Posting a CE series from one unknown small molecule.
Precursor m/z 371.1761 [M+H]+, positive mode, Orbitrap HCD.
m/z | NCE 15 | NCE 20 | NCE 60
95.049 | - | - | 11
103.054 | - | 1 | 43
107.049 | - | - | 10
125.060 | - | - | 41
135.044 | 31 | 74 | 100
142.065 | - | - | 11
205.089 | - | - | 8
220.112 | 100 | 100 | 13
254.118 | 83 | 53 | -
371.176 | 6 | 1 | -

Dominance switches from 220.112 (C16H14N+) to 135.044 (C8H7O2+) across the collision energy range.
Q: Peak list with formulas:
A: 254.118 C16H16NO2+, 220.112 C16H14N+, 142.065 C10H8N+, 135.044 C8H7O2+, 103.054 C8H7+, 95.049 C6H7O+
Q: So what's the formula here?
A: C24H22N2O2
Q: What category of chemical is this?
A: Indoles and derivatives
Q: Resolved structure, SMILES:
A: c1ccc2c(C(CNC(=O)c3cccc(OC)c3)c3ccccc3)c[nH]c2c1
